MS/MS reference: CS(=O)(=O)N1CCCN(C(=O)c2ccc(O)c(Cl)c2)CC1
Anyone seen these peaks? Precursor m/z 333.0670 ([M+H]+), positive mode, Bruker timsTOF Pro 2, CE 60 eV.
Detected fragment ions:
91.0180	13	C6H3O+
98.9999	100	C5H4Cl+
99.0922	15	C5H11N2+
126.9949	54	C6H4ClO+
154.9898	82	C7H4ClO2+
